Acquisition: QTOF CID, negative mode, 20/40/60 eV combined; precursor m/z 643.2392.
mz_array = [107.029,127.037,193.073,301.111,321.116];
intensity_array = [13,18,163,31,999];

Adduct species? [2M-H]-. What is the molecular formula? C15H16F2N4O2. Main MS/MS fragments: 193.073 C8H9N4O2-. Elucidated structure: Cc1n[nH]c(C2OCCC2NC(=O)c2cc(C)c(F)cc2F)n1. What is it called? 2,4-difluoro-5-methyl-N-[(2R,3S)-2-(3-methyl-1H-1,2,4-triazol-5-yl)oxolan-3-yl]benzamide.
